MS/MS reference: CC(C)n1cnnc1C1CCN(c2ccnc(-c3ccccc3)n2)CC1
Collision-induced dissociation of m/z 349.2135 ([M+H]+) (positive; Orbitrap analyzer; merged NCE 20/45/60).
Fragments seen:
349.2135/100 "C20H25N6+"|307.1671/94 "C17H19N6+"
184.0872/29 "C11H10N3+"|238.1343/16 "C15H16N3+"
136.0870/14 "C7H10N3+"|196.0871/11 "C12H10N3+"
82.0651/9 "C5H8N+"|108.0808/8
